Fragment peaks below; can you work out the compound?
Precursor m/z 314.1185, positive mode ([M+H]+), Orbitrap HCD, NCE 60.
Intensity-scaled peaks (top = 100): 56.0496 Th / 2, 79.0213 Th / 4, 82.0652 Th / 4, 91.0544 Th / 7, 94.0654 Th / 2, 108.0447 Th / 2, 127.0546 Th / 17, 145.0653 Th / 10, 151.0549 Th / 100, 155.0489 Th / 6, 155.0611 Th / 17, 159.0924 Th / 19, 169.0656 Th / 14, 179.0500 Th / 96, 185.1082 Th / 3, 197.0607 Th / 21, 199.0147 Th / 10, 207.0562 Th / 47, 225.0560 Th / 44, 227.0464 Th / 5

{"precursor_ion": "C21H16NO2+", "fragments": "179.0500 C13H7O+; 151.0549 C12H7+; 91.0544 C7H7+", "formula": "C21H15NO2", "smiles": "Cc1cccc(NC(=O)c2cccc3c2C(=O)c2ccccc2-3)c1"}
